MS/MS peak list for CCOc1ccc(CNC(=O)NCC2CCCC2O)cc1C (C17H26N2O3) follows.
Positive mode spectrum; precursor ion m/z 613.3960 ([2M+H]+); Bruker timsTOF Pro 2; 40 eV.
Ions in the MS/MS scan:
#mass;Abundance;ion
81.0715;2;C6H9+
98.0972;16;C6H12N+
116.1077;100;C6H14NO+
121.0643;6;C8H9O+
142.0857;6;C7H12NO2+
149.0962;68;C10H13O+
153.1019;7;C8H13N2O+
171.1137;25;C8H15N2O2+
307.2014;78;C17H27N2O3+
CCS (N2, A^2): 257.6
